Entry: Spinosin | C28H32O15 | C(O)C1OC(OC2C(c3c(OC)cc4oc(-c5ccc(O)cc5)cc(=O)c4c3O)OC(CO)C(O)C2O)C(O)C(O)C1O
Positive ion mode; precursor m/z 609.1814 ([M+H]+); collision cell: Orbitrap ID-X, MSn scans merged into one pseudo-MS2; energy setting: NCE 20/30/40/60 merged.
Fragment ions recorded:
**S (> 30 %)** 121.028	297.076 [C17H13O5+]	327.086 [C18H15O6+]
**M (5–30 %)** 65.039 [C5H5+]	145.028 [C9H5O2+]	149.023	179.034	181.050	191.034 [C10H7O4+]	255.065 [C15H11O4+]	267.066 [C16H11O4+]	269.081 [C16H13O4+]	284.069 [C16H12O5+]	323.092 [C19H15O5+]	351.086 [C20H15O6+]	429.118 [C22H21O9+]
